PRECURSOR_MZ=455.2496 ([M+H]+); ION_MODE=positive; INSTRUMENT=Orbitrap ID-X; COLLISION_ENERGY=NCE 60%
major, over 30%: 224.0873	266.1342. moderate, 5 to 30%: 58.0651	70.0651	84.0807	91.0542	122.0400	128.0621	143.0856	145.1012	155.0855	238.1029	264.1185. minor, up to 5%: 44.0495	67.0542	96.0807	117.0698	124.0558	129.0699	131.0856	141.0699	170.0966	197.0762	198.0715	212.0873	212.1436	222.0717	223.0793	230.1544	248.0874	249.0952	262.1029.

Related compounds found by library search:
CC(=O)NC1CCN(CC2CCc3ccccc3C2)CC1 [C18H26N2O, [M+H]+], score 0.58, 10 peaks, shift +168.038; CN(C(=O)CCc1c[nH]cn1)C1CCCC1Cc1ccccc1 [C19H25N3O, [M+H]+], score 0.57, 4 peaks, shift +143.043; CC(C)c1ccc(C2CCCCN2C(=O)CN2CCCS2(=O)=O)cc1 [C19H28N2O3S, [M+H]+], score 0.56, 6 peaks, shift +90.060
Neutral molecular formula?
C30H31FN2O
Can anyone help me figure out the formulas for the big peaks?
266.1342 C18H17FN+; 264.1185 C18H15FN+; 224.0873 C15H11FN+
Key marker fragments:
91.0542 = benzyl/tropylium, 84.0807 = tetrahydropyridinium (piperidine type)
Compound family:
Pyrroles / Substituted pyrroles
Top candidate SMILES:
Fc1ccc(-n2cc(CCCCN3CCC4(CC3)OCc3ccccc34)c3ccccc32)cc1
Proper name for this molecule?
Siramesine
